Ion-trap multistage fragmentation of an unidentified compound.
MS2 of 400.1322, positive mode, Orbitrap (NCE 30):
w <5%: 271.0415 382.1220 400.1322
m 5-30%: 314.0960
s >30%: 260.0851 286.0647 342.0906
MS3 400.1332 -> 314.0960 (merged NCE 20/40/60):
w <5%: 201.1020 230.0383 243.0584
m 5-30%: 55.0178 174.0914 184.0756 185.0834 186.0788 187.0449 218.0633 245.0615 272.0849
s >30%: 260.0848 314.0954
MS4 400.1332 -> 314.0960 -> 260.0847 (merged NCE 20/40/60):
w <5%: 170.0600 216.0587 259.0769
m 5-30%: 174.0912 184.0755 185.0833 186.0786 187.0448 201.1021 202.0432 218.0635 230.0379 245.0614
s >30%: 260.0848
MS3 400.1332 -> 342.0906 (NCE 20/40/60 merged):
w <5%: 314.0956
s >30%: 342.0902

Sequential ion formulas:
C20H22N3O4S+ -(C4H6O2)-> C16H16N3O2S+ -(C3H2O)-> C13H14N3OS+
C20H22N3O4S+ -(C3H6O)-> C17H16N3O3S+
1. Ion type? [M+H]+
2. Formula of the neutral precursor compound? C20H21N3O4S
3. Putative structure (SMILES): COc1ccc2[nH]c(C)c(-c3csc(NC(=O)C4CC(=O)OC4(C)C)n3)c2c1
